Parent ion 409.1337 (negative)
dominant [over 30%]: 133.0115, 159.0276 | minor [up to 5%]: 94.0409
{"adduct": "[M+HCOO]-", "candidate_formulas": "C20H20N4OS (-0.8 ppm), C12H24F3N2O5P (-5.5 ppm), C14H24F4O4S (+6.5 ppm); 97 CHNOPSFCl formulas within 10 ppm", "formula": "C20H20N4OS", "smiles": "O=C(NCC1CCCN1c1cccnn1)c1cscc1-c1ccccc1", "instrument": "Bruker timsTOF Pro 2", "collision_energy": "60 eV", "ccs": "200.7"}
